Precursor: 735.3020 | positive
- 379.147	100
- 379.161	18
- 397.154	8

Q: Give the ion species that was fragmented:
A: [2M+Na]+
Q: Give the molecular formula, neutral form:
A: C15H19F3N6O
Q: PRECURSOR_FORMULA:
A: C30H38F6N12NaO2+
Q: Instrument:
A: Bruker timsTOF Pro 2
Q: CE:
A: 60 eV
Q: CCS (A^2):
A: 286.7
